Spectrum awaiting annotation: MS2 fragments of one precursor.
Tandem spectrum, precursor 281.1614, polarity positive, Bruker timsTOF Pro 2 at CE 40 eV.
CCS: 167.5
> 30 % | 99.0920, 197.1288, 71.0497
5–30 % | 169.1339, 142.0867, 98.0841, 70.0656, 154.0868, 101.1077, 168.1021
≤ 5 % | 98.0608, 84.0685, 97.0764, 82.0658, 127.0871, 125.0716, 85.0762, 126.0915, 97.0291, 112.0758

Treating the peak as [M+H]+ leaves a neutral of 281.1614 - 1.0073 = 280.1541 Da.
Got 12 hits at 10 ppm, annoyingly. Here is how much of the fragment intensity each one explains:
C10H21FN4O4 -2.0 ppm, 72%
C13H20N4O3 +2.1 ppm, 100%
C11H25N2O4P -3.8 ppm, 72%
C8H21ClN8O +5.1 ppm, 99%
C10H24N4O3S -10.0 ppm, 72%
Candidate C13H20N4O3 preferred (+2.1 ppm, RDBE 6); candidates such as C8H21ClN8O achieve the same coverage only with more heteroatom kinds.
How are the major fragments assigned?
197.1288 C10H17N2O2+, loss of C3H4N2O
169.1339 C9H17N2O+, loss of C4H4N2O2
142.0867 C7H12NO2+, loss of C6H9N3O
99.0920 C5H11N2+, loss of C8H10N2O3
98.0841 C5H10N2+, loss of C8H11N2O3
71.0497 C4H7O+, loss of C9H14N4O2
70.0656 C4H8N+, loss of C9H13N3O3
Which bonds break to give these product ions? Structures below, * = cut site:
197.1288 *CN1CCN(C(=O)C2CCCO2)CC1
99.0920 *CN1CCN(*)CC1
98.0841 *CN1CCN(*)CC1
71.0497 *C1CCCO1
Best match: Cc1noc(CN2CCN(C(=O)C3CCCO3)CC2)n1 [C13H20N4O3]
